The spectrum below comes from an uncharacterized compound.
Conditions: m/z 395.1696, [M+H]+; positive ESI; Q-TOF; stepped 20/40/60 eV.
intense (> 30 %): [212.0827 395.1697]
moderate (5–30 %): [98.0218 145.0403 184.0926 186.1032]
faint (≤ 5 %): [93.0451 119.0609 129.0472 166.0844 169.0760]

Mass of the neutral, [M+H]+ basis: 395.1696 - 1.0073 = 394.1623 Da
Of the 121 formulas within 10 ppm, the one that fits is C19H21F3N4O2 (+1.7 ppm, RDBE 10).
Reading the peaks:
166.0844 C7H11F3N+, loss of C12H11N3O2
98.0218 C2H3F3N+, loss of C17H19N3O2
Structural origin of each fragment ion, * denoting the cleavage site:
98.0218 *NC(*)C(F)(F)F
Our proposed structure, Cc1ccnc(-c2ccc(NC(=O)NC(CC3CCCO3)C(F)(F)F)cc2)n1, matches the formula C19H21F3N4O2.
